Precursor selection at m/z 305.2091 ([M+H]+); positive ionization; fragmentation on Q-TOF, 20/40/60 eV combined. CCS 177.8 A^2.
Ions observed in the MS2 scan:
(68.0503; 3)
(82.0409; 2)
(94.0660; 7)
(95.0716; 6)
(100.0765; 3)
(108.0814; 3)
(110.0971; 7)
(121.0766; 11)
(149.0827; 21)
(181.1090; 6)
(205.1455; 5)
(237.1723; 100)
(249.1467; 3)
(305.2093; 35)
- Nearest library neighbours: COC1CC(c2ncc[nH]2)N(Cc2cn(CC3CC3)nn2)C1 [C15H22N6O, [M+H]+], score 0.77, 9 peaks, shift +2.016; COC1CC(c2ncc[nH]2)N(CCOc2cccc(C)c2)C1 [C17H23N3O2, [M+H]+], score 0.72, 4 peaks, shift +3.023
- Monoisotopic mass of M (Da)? 304.2012
- Which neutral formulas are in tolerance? C15H24N6O (+2.2 ppm), C10H24F4N6 (+6.5 ppm), C17H33ClS (+8.8 ppm); 13 CHNOPSFCl formulas within 10 ppm
- Candidate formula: C15H24N6O
- Which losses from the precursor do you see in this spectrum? C4H8 (butene) to 249.1467
- Detected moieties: methoxy, tertiary amine, pyrrolidine, imidazole
- Annotation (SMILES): COC1CC(c2ncc[nH]2)N(Cc2cn(C(C)(C)C)nn2)C1
